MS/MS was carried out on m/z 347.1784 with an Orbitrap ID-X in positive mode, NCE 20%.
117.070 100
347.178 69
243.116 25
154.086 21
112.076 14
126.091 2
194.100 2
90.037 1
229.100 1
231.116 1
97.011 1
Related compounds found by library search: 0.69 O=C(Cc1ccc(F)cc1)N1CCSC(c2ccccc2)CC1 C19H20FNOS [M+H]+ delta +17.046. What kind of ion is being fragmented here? [M+H]+. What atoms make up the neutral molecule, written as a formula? C19H26N2O2S. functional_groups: amide, thioether, benzene ring, piperidine. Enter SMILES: CC(=O)N1CCC(C(=O)N2CCSC(c3ccccc3)CC2)CC1.
